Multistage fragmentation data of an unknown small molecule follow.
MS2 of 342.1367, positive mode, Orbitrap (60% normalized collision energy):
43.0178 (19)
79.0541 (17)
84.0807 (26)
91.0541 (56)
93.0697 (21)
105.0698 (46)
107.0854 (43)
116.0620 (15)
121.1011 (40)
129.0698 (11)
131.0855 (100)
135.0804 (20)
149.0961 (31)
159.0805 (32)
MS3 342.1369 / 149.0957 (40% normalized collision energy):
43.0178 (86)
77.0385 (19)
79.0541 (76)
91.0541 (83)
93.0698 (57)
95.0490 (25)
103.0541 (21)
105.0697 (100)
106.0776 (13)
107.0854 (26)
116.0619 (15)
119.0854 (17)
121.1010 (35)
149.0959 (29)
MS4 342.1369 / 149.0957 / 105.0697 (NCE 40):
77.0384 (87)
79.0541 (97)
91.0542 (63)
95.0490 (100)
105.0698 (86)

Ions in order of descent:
C16H24NO5S+, minus C6H11NO4S gives C10H13O+, minus C2H4O gives C8H9+
ADDUCT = [M+H]+
FORMULA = C16H23NO5S
SMILES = Cc1cc(C)c(S(=O)(=O)N(C)C2CCOC2)c(C)c1CC(=O)O
